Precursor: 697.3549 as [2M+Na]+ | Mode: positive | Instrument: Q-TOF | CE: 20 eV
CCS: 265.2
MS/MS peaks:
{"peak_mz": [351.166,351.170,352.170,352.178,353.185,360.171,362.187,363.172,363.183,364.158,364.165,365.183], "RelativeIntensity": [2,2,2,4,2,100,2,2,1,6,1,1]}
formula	C17H27N3O2S
